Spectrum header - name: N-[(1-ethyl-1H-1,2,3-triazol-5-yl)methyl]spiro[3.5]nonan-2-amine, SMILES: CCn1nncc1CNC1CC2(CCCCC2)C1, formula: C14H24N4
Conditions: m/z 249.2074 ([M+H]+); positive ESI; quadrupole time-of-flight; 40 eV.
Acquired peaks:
| m/z | rel. int. |
|---|---|
| 81.0707 | 999 |
| 98.0720 | 386 |
| 70.0407 | 285 |
| 79.0551 | 228 |
| 82.0411 | 227 |
| 110.0721 | 174 |
| 67.0550 | 80 |
| 123.1177 | 79 |
| 77.0396 | 45 |
| 127.0985 | 39 |
| 95.0862 | 28 |
| 152.1444 | 20 |
Collision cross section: 170.0
